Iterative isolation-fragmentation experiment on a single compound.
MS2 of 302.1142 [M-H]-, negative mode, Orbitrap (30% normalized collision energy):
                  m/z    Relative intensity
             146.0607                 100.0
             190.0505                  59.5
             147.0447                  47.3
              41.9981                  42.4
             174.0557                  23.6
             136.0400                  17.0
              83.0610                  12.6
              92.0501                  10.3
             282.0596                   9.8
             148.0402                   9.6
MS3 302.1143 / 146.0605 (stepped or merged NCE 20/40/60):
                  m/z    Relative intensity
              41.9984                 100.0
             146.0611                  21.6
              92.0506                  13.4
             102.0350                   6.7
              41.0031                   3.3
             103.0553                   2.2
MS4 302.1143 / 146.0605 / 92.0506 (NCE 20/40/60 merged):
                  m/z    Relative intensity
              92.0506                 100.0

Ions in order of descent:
C15H16N3O4-, minus C6H8N2O3 gives C9H8NO-, minus C3H2O gives C6H6N-
Q: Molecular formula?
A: C15H17N3O4
Q: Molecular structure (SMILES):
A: CC(C)c1noc(CCC(=O)Nc2ccc(C(=O)O)cc2)n1
